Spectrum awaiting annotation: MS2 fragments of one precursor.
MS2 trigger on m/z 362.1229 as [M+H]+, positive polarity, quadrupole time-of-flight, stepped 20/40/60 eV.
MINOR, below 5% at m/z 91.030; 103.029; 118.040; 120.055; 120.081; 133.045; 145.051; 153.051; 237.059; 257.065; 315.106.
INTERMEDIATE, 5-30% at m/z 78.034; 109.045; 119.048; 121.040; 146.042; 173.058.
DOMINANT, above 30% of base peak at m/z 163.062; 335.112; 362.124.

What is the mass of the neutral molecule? 361.1150. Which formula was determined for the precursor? C17H15F3N5O+. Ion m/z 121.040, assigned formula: C6H5N2O+. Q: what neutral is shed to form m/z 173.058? C8H7N5O. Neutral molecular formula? C17H14F3N5O. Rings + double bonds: 12. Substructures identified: amide, benzene ring, pyridine, trifluoromethyl. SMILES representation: CC(NC(=O)c1ccc(-n2cncn2)nc1)(c1ccccc1)C(F)(F)F.
